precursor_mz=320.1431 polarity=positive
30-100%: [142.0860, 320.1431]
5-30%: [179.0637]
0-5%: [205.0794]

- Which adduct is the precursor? [M+H]+
- Formulas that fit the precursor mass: C9H21N9S2 (-1.0 ppm), C16H21N3O2S (+1.2 ppm), C14H23FNO4P (+3.0 ppm), C14H26NO3PS (-4.0 ppm); 21 CHNOPSFCl formulas within 5 ppm
- Which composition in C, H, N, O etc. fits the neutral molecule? C16H21N3O2S
- What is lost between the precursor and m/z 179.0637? C7H11NO2
- Assigned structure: Cc1nn(CCNC(=O)C2CCOC2)c(C)c1-c1cccs1
- What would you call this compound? N-{2-[3,5-dimethyl-4-(thiophen-2-yl)-1H-pyrazol-1-yl]ethyl}oxolane-3-carboxamide
- Which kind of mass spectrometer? Orbitrap ID-X
- CE: 20% (normalized)
